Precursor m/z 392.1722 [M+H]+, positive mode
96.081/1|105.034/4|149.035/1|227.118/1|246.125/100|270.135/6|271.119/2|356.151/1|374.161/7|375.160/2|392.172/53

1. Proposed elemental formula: C21H21N5O3
2. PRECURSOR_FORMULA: C21H22N5O3+
3. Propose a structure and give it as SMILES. NC(=O)c1ccc(C(=O)N2CCCCCC2c2noc(-c3ccccc3)n2)nc1
4. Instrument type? Bruker timsTOF Pro 2
5. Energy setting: 20 eV
6. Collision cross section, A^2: 197.0
